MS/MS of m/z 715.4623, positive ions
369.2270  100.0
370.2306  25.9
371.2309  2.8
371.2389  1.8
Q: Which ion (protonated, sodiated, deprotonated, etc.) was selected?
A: [2M+Na]+
Q: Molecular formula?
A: C19H30N4O2
Q: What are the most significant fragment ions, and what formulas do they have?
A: 369.2270 C19H30N4NaO2+
Q: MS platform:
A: Bruker timsTOF Pro 2
Q: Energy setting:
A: 40 eV
Q: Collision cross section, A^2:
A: 268.9
